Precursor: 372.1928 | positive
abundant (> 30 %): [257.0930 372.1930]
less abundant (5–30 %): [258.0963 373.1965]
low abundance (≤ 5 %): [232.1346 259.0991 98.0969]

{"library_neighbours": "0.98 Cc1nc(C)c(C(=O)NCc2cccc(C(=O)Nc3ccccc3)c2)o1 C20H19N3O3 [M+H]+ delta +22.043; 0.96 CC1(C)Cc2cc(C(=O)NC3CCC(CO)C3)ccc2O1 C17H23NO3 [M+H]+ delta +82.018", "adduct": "[M+H]+", "formula": "C20H25N3O4", "fragments": "257.0930 C14H13N2O3+", "smiles": "Cc1noc(C)c1C(=O)NCc1ccc(C(=O)N2CC(C)OC(C)C2)cc1", "instrument": "Bruker timsTOF Pro 2", "collision_energy": "20 eV", "ccs": "198.1"}
